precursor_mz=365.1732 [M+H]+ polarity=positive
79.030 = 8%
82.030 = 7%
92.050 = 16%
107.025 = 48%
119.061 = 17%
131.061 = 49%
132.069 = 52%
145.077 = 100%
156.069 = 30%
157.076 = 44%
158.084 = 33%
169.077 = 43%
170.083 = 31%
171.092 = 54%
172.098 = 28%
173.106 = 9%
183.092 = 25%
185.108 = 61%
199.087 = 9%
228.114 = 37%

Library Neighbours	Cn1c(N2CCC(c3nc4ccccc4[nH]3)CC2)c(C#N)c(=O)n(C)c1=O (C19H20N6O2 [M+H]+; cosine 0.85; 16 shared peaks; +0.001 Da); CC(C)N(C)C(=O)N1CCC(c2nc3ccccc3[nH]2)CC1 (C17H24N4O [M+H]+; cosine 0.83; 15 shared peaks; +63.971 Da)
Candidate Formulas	C11H22ClFN10O (+2.4 ppm), C19H20N6O2 (+3.2 ppm), C17H19F3N6 (+9.9 ppm), C15H28F4O3S (-9.9 ppm); 76 CHNOPSFCl formulas within 10 ppm
Formula	C19H20N6O2
Fragments	185.108 C12H13N2+, 171.092 C11H11N2+, 145.077 C9H9N2+, 132.069 C8H8N2+, 131.061 C8H7N2+
Groups	nitrile, benzene ring, piperidine, imidazole, pyrimidine
Smiles	Cn1c(N2CCCC(c3nc4ccccc4[nH]3)C2)c(C#N)c(=O)n(C)c1=O
Instrument	Bruker timsTOF Pro 2
Collision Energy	60 eV
Ccs	189.6
